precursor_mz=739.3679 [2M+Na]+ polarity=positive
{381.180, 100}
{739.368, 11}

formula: C20H26N2O4
precursor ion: C40H52N4NaO8+
fragments: 381.180 C20H26N2NaO4+
instrument: Bruker timsTOF Pro 2
collision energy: 20 eV
ccs: 271.6
